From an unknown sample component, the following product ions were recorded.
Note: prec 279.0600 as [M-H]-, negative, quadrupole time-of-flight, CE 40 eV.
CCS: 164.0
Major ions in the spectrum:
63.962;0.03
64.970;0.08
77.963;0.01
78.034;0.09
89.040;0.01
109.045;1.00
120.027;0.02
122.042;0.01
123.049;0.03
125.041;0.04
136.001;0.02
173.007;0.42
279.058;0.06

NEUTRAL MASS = 280.0682
FRAGMENTS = 173.007 C7H6FO2S-, 109.045 C7H6F-, 78.034 C5H4N-, 64.970 HO2S-
FORMULA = C13H13FN2O2S
GROUPS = sulfonamide, benzene ring, pyridine, aryl fluoride
SMILES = Cc1cc(S(=O)(=O)NCc2cccnc2)ccc1F
NAME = 4-fluoro-3-methyl-N-[(pyridin-3-yl)methyl]benzene-1-sulfonamide
